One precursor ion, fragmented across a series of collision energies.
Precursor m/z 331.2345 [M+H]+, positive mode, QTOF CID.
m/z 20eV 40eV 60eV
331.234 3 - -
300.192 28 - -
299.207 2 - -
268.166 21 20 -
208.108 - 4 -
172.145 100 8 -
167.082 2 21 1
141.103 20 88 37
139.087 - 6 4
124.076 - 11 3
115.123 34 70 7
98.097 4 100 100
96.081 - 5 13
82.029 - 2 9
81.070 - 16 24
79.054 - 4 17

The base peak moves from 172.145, C8H18N3O+, at the lowest energy to 98.097, C6H12N+, at the highest.
Peak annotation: 300.192 C14H26N3O4+; 268.166 C13H22N3O3+; 172.145 C8H18N3O+; 167.082 C8H11N2O2+; 141.103 C7H13N2O+; 124.076 C7H10NO+; 115.123 C6H15N2+; 98.097 C6H12N+. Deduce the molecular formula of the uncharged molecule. C15H30N4O4. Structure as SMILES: N1(C(=O)NC(CCOC)COC)CCCCC1CNC(=O)NC.
